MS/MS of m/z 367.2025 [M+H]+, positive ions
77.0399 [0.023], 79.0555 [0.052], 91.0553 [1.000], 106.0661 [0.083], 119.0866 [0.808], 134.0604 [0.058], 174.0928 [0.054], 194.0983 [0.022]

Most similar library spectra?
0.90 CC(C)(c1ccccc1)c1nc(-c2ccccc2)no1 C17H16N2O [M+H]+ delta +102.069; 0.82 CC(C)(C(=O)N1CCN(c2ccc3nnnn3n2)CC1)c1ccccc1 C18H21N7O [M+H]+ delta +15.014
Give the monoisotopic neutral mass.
366.1943
Q: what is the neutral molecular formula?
C22H26N2O3
For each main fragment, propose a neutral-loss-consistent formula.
174.0928 C11H12NO+; 134.0604 C8H8NO+; 119.0866 C9H11+; 106.0661 C7H8N+; 91.0553 C7H7+
Can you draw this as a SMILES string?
Cc1c(NC(=O)C(C)(C)c2ccccc2)cccc1C(=O)N1CCOCC1
Which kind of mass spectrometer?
Bruker timsTOF Pro 2
Which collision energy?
60 eV
Collision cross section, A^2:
194.4
